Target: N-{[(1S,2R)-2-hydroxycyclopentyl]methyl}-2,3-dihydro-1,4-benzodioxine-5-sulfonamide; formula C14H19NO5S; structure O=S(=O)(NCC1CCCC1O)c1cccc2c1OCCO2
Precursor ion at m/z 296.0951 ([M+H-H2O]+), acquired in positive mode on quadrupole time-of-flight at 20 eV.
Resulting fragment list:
S, 30-100% | 135.0446, 199.0066
M, 5-30% | 81.0698, 107.0130, 201.0039, 228.0332, 296.0952
Collision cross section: 165.3
